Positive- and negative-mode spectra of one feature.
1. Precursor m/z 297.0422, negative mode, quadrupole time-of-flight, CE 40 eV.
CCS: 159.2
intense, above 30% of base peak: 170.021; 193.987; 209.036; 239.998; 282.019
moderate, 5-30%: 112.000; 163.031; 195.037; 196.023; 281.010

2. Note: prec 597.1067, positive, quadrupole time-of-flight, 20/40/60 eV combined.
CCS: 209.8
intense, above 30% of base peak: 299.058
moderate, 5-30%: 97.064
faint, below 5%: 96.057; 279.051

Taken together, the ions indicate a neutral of 298.0495 from 297.0422 as [M-H]-; 298.0497 from 597.1067 as [2M+H]+.
Formula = C12H9F3N4S
Fragments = from the [M-H]- precursor, 282.019 C11H5F3N4S-, 281.010 C11H4F3N4S-, 239.998 C10H3F3N2S-, 193.987 C9H2F2NS-, 170.021 C8H3F3N-
Smiles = Cn1cnnc1CSc1ccc(C#N)c(C(F)(F)F)c1
